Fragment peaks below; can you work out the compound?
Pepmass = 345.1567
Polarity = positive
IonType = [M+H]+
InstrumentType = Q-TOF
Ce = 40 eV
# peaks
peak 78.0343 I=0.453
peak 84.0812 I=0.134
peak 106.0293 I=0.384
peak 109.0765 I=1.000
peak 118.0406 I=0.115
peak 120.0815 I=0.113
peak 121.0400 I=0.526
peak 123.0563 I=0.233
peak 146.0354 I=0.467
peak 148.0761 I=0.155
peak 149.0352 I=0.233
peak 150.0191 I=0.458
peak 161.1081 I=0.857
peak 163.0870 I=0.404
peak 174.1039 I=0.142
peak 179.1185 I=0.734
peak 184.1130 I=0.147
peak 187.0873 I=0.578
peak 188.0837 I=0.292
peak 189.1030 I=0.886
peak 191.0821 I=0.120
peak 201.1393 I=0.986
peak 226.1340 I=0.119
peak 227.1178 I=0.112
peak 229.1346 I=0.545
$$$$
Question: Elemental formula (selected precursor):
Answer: C17H21N4O4+
Question: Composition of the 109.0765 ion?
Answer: C6H9N2+
Question: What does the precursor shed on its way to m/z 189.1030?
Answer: C6H8N2O3
Question: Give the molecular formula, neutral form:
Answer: C17H20N4O4
Question: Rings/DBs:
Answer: 10
Question: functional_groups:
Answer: carboxylic acid, amide, pyridine
Question: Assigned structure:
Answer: CC(C)c1nc(C2(NC(=O)c3cc(C(=O)O)ccn3)CCCC2)no1
Question: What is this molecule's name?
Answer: 2-({1-[5-(propan-2-yl)-1,2,4-oxadiazol-3-yl]cyclopentyl}carbamoyl)pyridine-4-carboxylic acid
